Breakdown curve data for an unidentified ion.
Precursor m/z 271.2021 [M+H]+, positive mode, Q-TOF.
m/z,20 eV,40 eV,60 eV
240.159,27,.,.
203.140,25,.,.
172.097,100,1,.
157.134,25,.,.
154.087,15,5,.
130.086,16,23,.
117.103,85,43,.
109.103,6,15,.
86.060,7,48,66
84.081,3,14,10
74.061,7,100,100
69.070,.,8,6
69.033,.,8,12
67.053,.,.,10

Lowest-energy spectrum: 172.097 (C8H14NO3+) on top. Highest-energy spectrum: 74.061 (C3H8NO+) on top.
Which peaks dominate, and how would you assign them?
240.159 C13H22NO3+, 203.140 C9H19N2O3+, 172.097 C8H14NO3+, 157.134 C8H17N2O+, 154.087 C8H12NO2+, 130.086 C6H12NO2+, 117.103 C5H13N2O+, 109.103 C8H13+
What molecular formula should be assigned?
C14H26N2O3
Translate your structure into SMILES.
CCC(OC1CCCC1)C(=O)N(C)CCC(=O)NC
Best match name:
2-(cyclopentyloxy)-N-methyl-N-[2-(methylcarbamoyl)ethyl]butanamide
